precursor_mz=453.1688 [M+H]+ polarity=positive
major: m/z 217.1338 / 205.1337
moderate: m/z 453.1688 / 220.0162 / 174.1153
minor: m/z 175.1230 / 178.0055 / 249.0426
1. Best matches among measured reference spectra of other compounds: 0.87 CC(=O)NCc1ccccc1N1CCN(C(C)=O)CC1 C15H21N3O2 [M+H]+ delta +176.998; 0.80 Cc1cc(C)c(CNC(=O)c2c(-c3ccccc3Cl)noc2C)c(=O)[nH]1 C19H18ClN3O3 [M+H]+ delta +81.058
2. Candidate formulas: C24H25ClN4O3 (0.0 ppm), C23H17FN10 (-1.4 ppm), C13H31F2N6O3PS2 (+2.3 ppm), C16H22FN10O3P (+3.8 ppm); 132 CHNOPSFCl formulas within 5 ppm
3. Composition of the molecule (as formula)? C24H25ClN4O3
4. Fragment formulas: 220.0162 C11H7ClNO2+, 217.1338 C13H17N2O+, 205.1337 C12H17N2O+, 175.1230 C11H15N2+, 174.1153 C11H14N2+
5. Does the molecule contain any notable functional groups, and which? amide, aniline nitrogen, benzene ring, piperazine, aryl chloride
6. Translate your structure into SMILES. CC(=O)N1CCN(c2ccccc2CNC(=O)c2c(-c3ccccc3Cl)noc2C)CC1
7. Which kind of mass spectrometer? Orbitrap ID-X
8. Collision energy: NCE 20%
